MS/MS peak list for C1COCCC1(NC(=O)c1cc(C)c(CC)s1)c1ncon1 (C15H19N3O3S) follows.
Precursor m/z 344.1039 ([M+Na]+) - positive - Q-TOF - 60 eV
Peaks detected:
n | mass/charge | INTENSITY | Ion
----- | ----- | ----- | -----
1 | 79.0565 | 9 | 
2 | 91.0544 | 23 | 
3 | 92.0625 | 18 | 
4 | 111.0264 | 9 | C6H7S+
5 | 125.0427 | 21 | C7H9S+
6 | 138.0146 | 24 | 
7 | 138.0216 | 5 | 
8 | 153.0378 | 100 | C8H9OS+
